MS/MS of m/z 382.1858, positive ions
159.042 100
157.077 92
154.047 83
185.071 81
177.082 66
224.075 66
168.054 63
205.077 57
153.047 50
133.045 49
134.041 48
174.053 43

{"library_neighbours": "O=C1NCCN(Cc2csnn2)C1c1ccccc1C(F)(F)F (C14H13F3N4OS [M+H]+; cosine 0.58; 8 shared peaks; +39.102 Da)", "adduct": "[M+H]+", "formula": "C18H22F3N5O", "smiles": "CC(C)(C)n1cc(CN2CCNC(=O)C2c2ccccc2C(F)(F)F)nn1", "name": "4-[(1-tert-butyl-1H-1,2,3-triazol-4-yl)methyl]-3-[2-(trifluoromethyl)phenyl]piperazin-2-one", "instrument": "Bruker timsTOF Pro 2", "collision_energy": "60 eV", "ccs": "186.8"}
